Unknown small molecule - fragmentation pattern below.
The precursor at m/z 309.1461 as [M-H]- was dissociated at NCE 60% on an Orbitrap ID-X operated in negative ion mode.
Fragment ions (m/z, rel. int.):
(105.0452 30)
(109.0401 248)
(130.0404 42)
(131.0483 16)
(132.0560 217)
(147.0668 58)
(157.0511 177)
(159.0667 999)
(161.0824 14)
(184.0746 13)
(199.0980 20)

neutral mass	310.1542
precursor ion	C16H17N6O-
fragments	159.0667 C8H7N4-, 157.0511 C8H5N4-, 147.0668 C7H7N4-, 132.0560 C7H6N3-, 109.0401 C5H5N2O-
formula	C16H18N6O
rdbe	11
groups	aniline nitrogen, pyrimidine
smiles	Cc1ccc(=O)n(CC2CN(c3ncnc4cc(C)[nH]c34)C2)n1
